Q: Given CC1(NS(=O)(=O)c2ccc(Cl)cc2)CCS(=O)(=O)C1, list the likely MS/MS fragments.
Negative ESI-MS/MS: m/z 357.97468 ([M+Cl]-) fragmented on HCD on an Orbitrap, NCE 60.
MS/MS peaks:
>30%: [78.98538, 63.96195]
5-30%: [189.97284, 125.01592]
<5%: [258.03522, 126.01141]
